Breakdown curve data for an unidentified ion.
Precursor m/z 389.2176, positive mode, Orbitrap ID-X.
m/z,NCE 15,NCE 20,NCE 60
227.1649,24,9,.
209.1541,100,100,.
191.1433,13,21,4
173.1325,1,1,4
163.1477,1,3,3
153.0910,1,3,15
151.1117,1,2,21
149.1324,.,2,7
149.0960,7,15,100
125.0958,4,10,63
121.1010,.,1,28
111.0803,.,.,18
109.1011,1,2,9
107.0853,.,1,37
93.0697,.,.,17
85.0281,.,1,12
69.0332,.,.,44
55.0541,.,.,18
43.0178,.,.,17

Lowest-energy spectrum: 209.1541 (C13H21O2+) on top. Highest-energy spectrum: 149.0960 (C10H13O+) on top.
1. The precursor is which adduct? [M+H]+
2. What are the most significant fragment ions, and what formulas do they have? 227.1649 C13H23O3+, 209.1541 C13H21O2+, 191.1433 C13H19O+, 153.0910 C9H13O2+, 151.1117 C10H15O+, 149.0960 C10H13O+, 125.0958 C8H13O+, 121.1010 C9H13+
3. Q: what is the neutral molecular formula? C19H32O8
4. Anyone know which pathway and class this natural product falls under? Terpenoids / Apocarotenoids
5. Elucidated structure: C(CC1(O)C(C)=CC(=O)CC1(C)C)C(C)OC1OC(CO)C(O)C(O)C1O
6. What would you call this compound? icariside B5
7. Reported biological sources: Sarcandra glabra, Camellia sinensis
